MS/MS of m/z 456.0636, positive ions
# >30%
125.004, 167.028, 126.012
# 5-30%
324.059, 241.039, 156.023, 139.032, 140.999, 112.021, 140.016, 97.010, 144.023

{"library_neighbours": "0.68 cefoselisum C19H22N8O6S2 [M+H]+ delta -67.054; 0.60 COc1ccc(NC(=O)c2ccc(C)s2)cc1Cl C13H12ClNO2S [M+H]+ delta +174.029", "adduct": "[M+H]+", "neutral_mass": "455.0569", "candidate_formulas": "C17H7F6N7O2 (-0.5 ppm), C16H17N5O7S2 (-1.4 ppm), C16H14F5N3O5S (-2.4 ppm), C13H18FN5O8S2 (-3.9 ppm); 179 CHNOPSFCl formulas within 5 ppm", "formula": "C16H17N5O7S2", "fragments": "167.028 C7H7N2OS+; 126.012 C4H4N3S+; 125.004 C4H3N3S+", "class": "Lactams / Beta lactams", "name": "cefotaxime", "smiles": "CON=C(C(=O)NC1C(=O)N2C(C(=O)O)=C(COC(C)=O)CSC12)c1csc(N)n1", "instrument": "Orbitrap ID-X", "collision_energy": "merged NCE 15/20/60"}
